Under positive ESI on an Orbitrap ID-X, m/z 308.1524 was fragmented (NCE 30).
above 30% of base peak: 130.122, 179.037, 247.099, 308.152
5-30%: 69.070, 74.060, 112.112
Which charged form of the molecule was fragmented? [M+H]+
Mass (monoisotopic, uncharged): 307.1451
Formula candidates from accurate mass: C16H22ClN3O (-0.1 ppm), C14H18FN5O2 (+2.2 ppm), C14H26FNOS2 (+3.7 ppm), C9H19ClFN9 (+5.0 ppm); 11 CHNOPSFCl formulas within 5 ppm
Elemental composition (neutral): C16H22ClN3O
What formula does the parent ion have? C16H23ClN3O+
RDBE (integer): 7
Annotation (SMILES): CC(CCCNCCO)Nc1ccnc2cc(Cl)ccc12
Compound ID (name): Cletoquine
